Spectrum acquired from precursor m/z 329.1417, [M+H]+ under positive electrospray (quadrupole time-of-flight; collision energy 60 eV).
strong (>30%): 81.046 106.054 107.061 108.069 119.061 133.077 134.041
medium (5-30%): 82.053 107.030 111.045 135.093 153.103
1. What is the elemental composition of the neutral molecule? C17H17FN4O2
2. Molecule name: (2R,3R)-N-[(4-cyano-3-fluorophenyl)methyl]-2-(1H-imidazol-2-yl)oxane-3-carboxamide
3. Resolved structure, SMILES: N#Cc1ccc(CNC(=O)C2CCCOC2c2ncc[nH]2)cc1F
